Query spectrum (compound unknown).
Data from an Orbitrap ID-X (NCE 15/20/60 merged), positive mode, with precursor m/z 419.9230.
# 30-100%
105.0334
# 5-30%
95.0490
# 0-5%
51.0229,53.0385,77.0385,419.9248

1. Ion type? [M+H]+
2. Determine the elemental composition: C17H11Br2NO2
3. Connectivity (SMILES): Cc1ccc2c(Br)cc(Br)c(OC(=O)c3ccccc3)c2n1
4. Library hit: Broxaldine
